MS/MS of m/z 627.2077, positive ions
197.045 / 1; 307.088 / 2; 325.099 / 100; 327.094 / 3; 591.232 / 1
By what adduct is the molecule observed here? [2M+Na]+
Molecular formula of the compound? C16H18N2O2S
Which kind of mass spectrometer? Bruker timsTOF Pro 2
Collision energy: 60 eV
Collision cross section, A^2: 237.3
